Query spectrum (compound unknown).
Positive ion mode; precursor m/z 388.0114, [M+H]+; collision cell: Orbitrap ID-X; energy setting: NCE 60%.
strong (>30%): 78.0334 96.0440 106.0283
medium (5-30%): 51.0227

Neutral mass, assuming [M+H]+: 388.0114 - 1.0073 = 387.0041 Da.
The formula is C17H14BrN3OS (+0.1 ppm, RDBE 12).
Which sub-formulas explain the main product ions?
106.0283 C6H4NO+, loss of C11H11BrN2S
78.0334 C5H4N+, loss of C12H11BrN2OS
What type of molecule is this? Thioethers / Aryl thioethers
The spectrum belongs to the C17H14BrN3OS compound Cc1nn(C(=O)c2cccnc2)c(C)c1Sc1ccc(Br)cc1.
